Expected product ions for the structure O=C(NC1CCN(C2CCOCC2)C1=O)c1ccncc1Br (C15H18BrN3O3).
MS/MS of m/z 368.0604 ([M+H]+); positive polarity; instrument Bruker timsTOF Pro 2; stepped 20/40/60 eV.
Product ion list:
119.0608 : 29 <C7H7N2+>
156.9527 : 13 <C5H4BrN+>
157.9604 : 13 <C5H5BrN+>
168.1024 : 15 <C9H14NO2+>
183.9396 : 13 <C6H3BrNO+>
226.9818 : 20 <C8H8BrN2O+>
350.0508 : 16 <C15H17BrN3O2+>
368.0614 : 100 <C15H19BrN3O3+>
